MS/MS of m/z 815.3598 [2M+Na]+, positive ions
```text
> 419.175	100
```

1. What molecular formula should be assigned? C23H25FN2O3
2. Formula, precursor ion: C46H50F2N4NaO6+
3. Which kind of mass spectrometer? Bruker timsTOF Pro 2
4. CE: 40 eV
5. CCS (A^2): 280.0
